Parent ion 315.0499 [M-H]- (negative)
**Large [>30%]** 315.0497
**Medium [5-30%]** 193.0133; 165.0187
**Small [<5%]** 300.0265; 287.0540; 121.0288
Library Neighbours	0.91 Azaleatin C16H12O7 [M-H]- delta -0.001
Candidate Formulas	C17H11ClF2N2 (-2.2 ppm), C11H19Cl2FN2OS (-2.3 ppm), C16H12O7 (-3.6 ppm); 43 CHNOPSFCl formulas within 5 ppm
Formula	C16H12O7
Class	Phenylpropanoids and polyketides > Flavonoids > Flavones
Name	Rhamnetin
Smiles	COc1cc(O)c2c(=O)c(O)c(-c3ccc(O)c(O)c3)oc2c1
Instrument	Orbitrap ID-X
Collision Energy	20% (normalized)
